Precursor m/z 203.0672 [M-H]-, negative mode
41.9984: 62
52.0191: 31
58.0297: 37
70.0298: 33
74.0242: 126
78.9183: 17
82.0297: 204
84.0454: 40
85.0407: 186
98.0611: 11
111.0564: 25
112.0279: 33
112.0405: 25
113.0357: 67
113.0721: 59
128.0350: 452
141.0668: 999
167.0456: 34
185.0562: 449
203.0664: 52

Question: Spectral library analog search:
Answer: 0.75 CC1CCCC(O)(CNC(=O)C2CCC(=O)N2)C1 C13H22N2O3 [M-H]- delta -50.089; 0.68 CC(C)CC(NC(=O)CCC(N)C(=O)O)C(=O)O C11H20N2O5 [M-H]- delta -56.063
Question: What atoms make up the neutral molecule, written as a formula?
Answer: C7H12N2O5
Question: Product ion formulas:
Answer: 185.0562 C7H9N2O4-, 141.0668 C6H9N2O2-, 128.0350 C5H6NO3-, 82.0297 C4H4NO-, 74.0242 C2H4NO2-
Question: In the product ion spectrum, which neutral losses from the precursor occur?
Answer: H2O (water) to 185.0562, C2H5NO2 (glycine) to 128.0350, C5H7NO3 (pyroglutamic acid) to 74.0242
Question: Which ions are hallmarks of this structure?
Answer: 74.0242 = glycinate; 41.9984 = cyanate
Question: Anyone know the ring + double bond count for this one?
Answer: 3
Question: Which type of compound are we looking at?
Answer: Organic acids and derivatives / Carboxylic acids and derivatives
Question: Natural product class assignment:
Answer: Amino acids and Peptides > Small peptides > Dipeptides
Question: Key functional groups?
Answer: carboxylic acid, amide, primary amine
Question: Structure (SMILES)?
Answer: NC(CCC(=O)NCC(=O)O)C(=O)O
Question: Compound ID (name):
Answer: gamma-Glu-Gly
Question: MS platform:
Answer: Orbitrap ID-X, MSn scans merged into one pseudo-MS2
Question: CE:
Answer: stepped or merged NCE 15/20/40/60
